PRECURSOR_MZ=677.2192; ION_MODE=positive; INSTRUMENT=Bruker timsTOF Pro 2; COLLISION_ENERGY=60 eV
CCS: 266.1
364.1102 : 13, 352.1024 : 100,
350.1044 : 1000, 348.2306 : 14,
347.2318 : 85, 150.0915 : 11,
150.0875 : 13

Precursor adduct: [2M+Na]+
How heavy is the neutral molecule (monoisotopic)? 327.1140
Give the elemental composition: C15H21NO5S
Rings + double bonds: 6
Best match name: N-tert-butyl-3-(2,3-dihydro-1,4-benzodioxine-6-sulfonyl)propanamide
Q: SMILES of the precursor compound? O1CCOc2cc(S(=O)(=O)CCC(=O)NC(C)(C)C)ccc21
